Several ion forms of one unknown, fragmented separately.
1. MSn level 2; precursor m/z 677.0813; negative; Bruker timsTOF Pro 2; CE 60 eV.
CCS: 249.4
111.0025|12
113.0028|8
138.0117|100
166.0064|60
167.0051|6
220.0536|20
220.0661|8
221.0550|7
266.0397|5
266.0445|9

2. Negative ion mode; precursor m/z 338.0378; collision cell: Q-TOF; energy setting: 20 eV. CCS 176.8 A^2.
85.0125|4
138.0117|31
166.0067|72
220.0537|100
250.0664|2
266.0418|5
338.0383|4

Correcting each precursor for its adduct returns 339.0443 from 677.0813 as [2M-H]-; 339.0451 from 338.0378 as [M-H]-.
FORMULA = C14H14ClN3O3S
FRAGMENTS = from the [M-H]- precursor, 166.0067 C8H5ClNO-; 138.0117 C7H5ClN-
SMILES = CCc1nnsc1C(=O)N(CC(=O)O)Cc1ccc(Cl)cc1
